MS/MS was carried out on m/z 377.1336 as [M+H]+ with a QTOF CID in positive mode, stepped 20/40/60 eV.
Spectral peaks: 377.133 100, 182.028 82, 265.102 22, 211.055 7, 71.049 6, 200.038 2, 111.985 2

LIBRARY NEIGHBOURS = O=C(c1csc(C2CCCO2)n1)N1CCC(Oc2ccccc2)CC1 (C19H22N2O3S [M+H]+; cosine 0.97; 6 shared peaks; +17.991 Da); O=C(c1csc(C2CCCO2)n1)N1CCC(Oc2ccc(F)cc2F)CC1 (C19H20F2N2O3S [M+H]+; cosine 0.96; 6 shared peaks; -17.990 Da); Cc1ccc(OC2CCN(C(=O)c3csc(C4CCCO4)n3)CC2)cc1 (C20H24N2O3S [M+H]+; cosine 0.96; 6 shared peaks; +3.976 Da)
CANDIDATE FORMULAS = C19H21FN2O3S (+1.7 ppm), C22H17F5 (+3.4 ppm), C13H26FO9P (-9.4 ppm); 130 CHNOPSFCl formulas within 10 ppm
FORMULA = C19H21FN2O3S
NAME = 4-(4-fluorophenoxy)-1-[2-(oxolan-2-yl)-1,3-thiazole-4-carbonyl]piperidine
SMILES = O=C(c1csc(C2CCCO2)n1)N1CCC(Oc2ccc(F)cc2)CC1
